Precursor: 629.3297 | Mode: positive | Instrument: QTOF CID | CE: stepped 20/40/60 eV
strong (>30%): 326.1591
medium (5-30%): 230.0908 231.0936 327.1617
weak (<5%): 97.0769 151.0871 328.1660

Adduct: [2M+Na]+
Formula: C15H21N5O2
Precursor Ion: C30H42N10NaO4+
Fragments: 326.1591 C15H21N5NaO2+, 230.0908 C10H13N3NaO2+, 151.0871 C8H11N2O+
Groups: amide, pyrrolidine, pyrazole
Smiles: Cc1cc(C)n(CCC(=O)N2CCCC2c2noc(C)n2)n1
